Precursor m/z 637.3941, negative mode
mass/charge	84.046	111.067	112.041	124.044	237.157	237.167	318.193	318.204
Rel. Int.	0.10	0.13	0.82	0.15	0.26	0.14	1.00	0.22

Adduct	[2M-H]-
Neutral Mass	319.2008
Formula	C16H25N5O2
Smiles	CC1CCC(N2CC(C(=O)N(C)Cc3nnc[nH]3)CC2=O)CC1
Instrument	Bruker timsTOF Pro 2
Collision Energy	60 eV
Ccs	250.6
